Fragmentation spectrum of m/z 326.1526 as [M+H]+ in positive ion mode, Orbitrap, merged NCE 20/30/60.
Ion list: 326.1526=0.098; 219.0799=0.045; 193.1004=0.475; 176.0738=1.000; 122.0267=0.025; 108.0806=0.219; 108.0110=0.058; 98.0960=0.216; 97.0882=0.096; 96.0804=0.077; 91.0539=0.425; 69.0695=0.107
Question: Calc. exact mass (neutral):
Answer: 325.1460
Question: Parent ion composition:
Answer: C15H24N3O3S+
Question: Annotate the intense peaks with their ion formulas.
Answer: 193.1004 C7H17N2O2S+, 176.0738 C7H14NO2S+, 91.0539 C7H7+
Question: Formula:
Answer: C15H23N3O3S
Question: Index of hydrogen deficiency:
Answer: 6
Question: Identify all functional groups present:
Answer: sulfonamide, urea, benzene ring, piperidine
Question: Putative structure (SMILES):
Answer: C1(CNC(=O)NCc2ccccc2)CCN(S(C)(=O)=O)CC1
